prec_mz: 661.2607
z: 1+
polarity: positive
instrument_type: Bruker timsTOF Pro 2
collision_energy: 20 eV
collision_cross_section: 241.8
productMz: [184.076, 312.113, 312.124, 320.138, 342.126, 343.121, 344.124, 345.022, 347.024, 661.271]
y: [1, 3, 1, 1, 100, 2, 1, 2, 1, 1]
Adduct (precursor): [2M+Na]+
Assigned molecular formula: C16H21N3O2S
Molecular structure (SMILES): Cc1cccc2c1CC(C)(C)N(S(=O)(=O)c1ccnn1C)C2
